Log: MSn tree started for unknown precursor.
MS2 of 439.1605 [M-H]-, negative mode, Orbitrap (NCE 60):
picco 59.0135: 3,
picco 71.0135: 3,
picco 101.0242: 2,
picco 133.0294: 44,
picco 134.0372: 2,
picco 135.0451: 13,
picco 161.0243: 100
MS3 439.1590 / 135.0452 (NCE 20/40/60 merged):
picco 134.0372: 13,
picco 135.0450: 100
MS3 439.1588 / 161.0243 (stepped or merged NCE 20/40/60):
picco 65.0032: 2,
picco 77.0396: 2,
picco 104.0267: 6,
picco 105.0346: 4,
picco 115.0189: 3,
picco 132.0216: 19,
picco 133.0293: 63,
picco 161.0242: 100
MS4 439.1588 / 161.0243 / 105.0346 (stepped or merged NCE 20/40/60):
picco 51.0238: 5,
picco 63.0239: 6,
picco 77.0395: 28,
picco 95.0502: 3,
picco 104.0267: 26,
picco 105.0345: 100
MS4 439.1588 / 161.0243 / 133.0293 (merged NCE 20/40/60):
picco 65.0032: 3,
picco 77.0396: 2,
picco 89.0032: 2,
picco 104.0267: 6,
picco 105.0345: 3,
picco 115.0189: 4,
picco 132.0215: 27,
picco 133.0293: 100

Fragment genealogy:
C21H27O10-, minus C13H20O8 gives C8H7O2-
C21H27O10-, minus C12H22O7 gives C9H5O3-, minus C2O2 gives C7H5O-
C21H27O10-, minus C12H22O7 gives C9H5O3-, minus CO gives C8H5O2-
Formula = C21H28O10
Class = Hydroxycinnamic acids and derivatives
Smiles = O=C(C=Cc1ccc(O)c(O)c1)OC1C(OC2CCCCC2O)OC(CO)C(O)C1O
Name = Grandidentoside
